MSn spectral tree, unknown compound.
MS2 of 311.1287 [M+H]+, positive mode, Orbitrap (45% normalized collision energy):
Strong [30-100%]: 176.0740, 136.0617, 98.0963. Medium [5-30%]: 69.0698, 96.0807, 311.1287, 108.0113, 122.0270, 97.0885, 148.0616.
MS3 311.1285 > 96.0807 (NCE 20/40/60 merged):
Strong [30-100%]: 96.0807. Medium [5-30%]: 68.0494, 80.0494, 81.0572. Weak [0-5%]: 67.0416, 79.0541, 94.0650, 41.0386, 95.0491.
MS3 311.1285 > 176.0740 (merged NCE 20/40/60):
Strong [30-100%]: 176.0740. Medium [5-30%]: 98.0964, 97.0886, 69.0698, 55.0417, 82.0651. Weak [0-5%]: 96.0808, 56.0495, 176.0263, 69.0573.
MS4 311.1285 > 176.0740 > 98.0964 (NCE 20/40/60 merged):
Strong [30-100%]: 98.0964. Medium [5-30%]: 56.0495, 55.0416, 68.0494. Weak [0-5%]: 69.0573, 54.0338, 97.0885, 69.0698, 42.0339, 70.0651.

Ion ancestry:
C12H19N6O2S+ -(C6H9N5O2S)-> C6H10N+
C12H19N6O2S+ -(C5H5N5)-> C7H14NO2S+ -(CH2O2S)-> C6H12N+
What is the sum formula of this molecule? C12H18N6O2S. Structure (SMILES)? CS(=O)(=O)N1CCC(CNc2ncnc3[nH]ncc23)CC1.
